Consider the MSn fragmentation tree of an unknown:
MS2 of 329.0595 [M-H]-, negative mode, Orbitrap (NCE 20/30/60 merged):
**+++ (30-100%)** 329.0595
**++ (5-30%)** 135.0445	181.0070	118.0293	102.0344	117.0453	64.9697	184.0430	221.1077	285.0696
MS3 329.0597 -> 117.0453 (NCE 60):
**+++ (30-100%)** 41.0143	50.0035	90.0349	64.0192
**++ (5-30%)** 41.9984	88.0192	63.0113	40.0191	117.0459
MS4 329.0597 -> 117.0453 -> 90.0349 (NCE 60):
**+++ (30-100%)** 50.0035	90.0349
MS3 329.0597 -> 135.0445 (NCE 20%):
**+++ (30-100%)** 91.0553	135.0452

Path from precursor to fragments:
C16H13N2O4S- -(C8H6N2O2S)-> C8H7O2-
Q: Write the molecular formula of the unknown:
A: C16H14N2O4S
Q: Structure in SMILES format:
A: N#Cc1ccccc1S(=O)(=O)NCCc1cccc(C(=O)O)c1
